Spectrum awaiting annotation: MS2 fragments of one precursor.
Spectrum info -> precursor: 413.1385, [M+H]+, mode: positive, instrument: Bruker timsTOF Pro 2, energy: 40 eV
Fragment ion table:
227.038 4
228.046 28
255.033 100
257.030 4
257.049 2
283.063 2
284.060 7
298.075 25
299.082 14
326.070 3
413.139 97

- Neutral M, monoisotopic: 412.1302
- What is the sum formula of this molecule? C21H21ClN4O3
- Sum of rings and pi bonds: 13
- Substructures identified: amide, benzene ring, morpholine, imidazole, aryl chloride
- Suggested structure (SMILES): CN(CC(=O)N1CCOCC1)C(=O)c1ccc2ncn(-c3ccc(Cl)cc3)c2c1
